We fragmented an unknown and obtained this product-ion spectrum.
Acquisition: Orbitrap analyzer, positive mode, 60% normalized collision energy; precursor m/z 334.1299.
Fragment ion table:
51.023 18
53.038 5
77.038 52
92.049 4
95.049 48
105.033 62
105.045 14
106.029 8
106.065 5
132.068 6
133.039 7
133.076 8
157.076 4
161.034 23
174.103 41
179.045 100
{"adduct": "[M+H]+", "formula": "C18H15N5O2", "smiles": "c1(C)ccn(-c2cccc(NC(=O)c3cc(-c4ccoc4)n[nH]3)c2)n1"}
